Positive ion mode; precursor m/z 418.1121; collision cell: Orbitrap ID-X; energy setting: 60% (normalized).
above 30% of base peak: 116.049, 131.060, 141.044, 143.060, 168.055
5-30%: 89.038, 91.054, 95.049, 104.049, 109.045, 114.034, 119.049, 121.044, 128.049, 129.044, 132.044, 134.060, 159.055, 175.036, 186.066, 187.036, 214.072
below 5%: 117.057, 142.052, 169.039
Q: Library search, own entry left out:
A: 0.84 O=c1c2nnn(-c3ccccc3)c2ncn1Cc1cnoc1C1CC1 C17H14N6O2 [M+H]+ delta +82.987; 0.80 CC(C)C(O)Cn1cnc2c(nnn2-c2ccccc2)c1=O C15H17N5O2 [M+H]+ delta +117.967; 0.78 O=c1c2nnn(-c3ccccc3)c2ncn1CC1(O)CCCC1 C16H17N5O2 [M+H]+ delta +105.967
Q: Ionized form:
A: [M+H]+
Q: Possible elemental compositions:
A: C19H14F3N5O3 (-0.1 ppm), C13H22ClF2N5O4S (-0.2 ppm), C16H24ClN5O2S2 (-2.8 ppm); 102 CHNOPSFCl formulas within 5 ppm
Q: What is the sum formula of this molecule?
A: C19H14F3N5O3
Q: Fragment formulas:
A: 214.072 C10H8N5O+, 175.036 C8H6F3O+, 95.049 C6H7O+, 91.054 C7H7+, 89.038 C7H5+
Q: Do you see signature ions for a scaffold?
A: 91.054 = benzyl/tropylium
Q: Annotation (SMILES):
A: O=c1c2nnn(-c3ccccc3)c2ncn1CC(O)c1ccc(OC(F)(F)F)cc1
